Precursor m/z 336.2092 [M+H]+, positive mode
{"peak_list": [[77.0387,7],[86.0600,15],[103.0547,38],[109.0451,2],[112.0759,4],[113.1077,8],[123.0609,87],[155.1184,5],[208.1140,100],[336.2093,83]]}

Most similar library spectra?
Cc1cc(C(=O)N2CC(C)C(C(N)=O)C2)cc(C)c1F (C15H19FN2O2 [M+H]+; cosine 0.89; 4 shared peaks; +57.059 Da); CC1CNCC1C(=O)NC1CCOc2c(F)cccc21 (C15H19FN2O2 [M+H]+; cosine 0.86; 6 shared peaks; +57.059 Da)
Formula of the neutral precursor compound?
C18H26FN3O2
Label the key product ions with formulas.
208.1140 C12H15FNO+; 123.0609 C8H8F+; 113.1077 C6H13N2+; 103.0547 C8H7+; 86.0600 C4H8NO+
What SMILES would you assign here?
CC(=O)N1CCN(CCNC(=O)CC(C)c2ccccc2F)CC1
MS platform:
Bruker timsTOF Pro 2
Energy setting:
stepped 20/40/60 eV
CCS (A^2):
177.9
